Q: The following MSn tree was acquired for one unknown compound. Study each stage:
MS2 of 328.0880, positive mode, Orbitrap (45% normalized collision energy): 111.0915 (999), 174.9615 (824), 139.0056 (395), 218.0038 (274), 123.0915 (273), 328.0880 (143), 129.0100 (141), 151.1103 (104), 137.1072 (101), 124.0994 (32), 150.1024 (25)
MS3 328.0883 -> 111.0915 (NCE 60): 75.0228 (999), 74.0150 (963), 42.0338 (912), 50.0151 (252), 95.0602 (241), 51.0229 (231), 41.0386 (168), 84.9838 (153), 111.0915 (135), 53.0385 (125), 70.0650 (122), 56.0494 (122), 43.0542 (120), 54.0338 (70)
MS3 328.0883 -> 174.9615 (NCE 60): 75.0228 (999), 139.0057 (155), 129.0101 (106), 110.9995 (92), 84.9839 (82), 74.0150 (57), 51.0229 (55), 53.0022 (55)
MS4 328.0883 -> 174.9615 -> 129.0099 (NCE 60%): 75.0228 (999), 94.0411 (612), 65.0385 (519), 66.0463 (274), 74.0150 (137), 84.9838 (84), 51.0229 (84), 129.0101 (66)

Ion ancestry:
C14H19ClN3O2S+ -(C8H8ClNO2S)-> C6H11N2+
C14H19ClN3O2S+ -(C8H15N3)-> C6H4ClO2S+
1. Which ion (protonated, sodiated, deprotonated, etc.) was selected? [M+H]+
2. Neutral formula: C14H18ClN3O2S
3. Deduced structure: C(CNS(=O)(=O)c1ccc(Cl)cc1)n1nc(C)c(C)c1C
